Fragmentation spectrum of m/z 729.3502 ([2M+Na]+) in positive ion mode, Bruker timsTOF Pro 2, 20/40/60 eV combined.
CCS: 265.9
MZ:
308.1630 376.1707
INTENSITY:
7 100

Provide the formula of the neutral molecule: C19H25F2NO3.
